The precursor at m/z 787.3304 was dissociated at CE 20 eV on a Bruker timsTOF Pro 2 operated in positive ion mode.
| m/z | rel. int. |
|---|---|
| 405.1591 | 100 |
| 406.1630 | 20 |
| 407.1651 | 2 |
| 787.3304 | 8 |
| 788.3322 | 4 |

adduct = [2M+Na]+
formula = C22H23FN2O3
rdbe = 12
